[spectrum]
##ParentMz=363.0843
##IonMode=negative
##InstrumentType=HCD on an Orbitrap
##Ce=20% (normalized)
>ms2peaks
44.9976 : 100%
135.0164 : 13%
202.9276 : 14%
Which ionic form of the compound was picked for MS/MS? [M+Cl]-
Formula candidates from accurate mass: C14H15F3N4O2 (+0.6 ppm), C14H23F3OS2 (+2.0 ppm), C9H16ClF3N8 (+3.2 ppm), C18H23Cl2F (-3.6 ppm), C13H19F3O6 (+4.7 ppm); 31 CHNOPSFCl formulas within 5 ppm
Which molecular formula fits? C14H15F3N4O2
What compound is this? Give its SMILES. N(CCn1ccc(C(F)(F)F)n1)C(=O)Nc1cccc(OC)c1
